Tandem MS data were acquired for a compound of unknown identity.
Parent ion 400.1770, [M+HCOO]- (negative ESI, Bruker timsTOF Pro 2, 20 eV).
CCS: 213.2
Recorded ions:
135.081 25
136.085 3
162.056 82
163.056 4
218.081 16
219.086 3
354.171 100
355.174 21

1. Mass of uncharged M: 355.1784
2. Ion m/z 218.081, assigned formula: C12H12NO3-
3. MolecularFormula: C21H25NO4
4. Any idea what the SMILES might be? CC(C)c1ccccc1OCC(O)COc1ccc2c(c1)NC(=O)CC2
